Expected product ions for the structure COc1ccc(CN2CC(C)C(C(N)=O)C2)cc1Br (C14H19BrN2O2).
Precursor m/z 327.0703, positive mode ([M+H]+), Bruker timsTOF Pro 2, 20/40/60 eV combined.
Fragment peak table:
(77.039,11)
(105.034,9)
(198.976,100)
(327.071,10)
CCS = 171.2
